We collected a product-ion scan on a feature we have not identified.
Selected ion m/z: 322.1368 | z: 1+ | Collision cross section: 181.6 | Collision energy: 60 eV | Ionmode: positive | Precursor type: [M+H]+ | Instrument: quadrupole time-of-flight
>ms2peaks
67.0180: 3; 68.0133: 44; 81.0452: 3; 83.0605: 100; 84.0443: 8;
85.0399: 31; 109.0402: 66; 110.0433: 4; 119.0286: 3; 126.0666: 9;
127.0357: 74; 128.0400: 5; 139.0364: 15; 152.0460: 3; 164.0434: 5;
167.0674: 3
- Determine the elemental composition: C16H17F2N3O2
- Output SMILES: Cc1[nH]ncc1C(=O)NC1(c2ccc(F)cc2F)CCOCC1
